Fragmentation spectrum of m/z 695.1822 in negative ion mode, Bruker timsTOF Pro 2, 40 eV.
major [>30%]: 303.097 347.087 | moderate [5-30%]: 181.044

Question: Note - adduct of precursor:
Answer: [2M-H]-
Question: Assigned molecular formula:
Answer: C17H17FN2O3S
Question: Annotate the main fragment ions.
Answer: 347.087 C17H16FN2O3S-, 181.044 C8H9N2OS-
Question: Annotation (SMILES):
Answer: O=C(O)C1CCC(=O)N(CCc2cccc(F)c2)C1c1cscn1
